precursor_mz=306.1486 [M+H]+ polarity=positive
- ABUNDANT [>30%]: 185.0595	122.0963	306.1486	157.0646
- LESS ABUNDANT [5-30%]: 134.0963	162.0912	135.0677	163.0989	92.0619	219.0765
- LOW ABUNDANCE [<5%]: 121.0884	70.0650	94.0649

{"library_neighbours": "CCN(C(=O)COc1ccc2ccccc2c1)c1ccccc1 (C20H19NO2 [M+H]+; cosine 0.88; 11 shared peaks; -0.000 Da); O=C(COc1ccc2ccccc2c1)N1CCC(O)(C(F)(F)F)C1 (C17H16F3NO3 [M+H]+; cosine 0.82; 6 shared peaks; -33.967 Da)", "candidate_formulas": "C12H20F5NO2 (-0.3 ppm), C20H19NO2 (-0.8 ppm), C12H23N3O4S (+1.3 ppm); 16 CHNOPSFCl formulas within 5 ppm", "formula": "C20H19NO2", "smiles": "CCN(C(=O)COc1cccc2ccccc12)c1ccccc1", "instrument": "Orbitrap ID-X", "collision_energy": "NCE 20%"}
